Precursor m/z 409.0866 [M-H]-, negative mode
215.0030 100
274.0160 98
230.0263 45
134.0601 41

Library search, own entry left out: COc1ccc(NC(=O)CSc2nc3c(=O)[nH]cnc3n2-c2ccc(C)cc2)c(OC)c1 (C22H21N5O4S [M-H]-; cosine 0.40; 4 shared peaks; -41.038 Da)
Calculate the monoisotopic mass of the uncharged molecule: 410.0936
Deduce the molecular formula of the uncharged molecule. C21H18N2O5S
What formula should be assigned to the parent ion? C21H17N2O5S-
Which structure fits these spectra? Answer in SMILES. COc1ccc(-c2ccc(C(=O)O)o2)c(NC(=S)NC(=O)c2ccccc2C)c1
MS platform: Orbitrap ID-X
Collision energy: NCE 15%
